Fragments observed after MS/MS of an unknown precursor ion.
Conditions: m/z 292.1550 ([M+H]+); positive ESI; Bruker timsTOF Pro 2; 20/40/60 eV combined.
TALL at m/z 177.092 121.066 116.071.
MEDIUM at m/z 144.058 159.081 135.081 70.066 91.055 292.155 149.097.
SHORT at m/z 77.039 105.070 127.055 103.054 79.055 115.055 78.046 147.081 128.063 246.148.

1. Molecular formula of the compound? C16H21NO4
2. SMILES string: COc1ccc(CCCC(=O)N2CCCC2C(=O)O)cc1
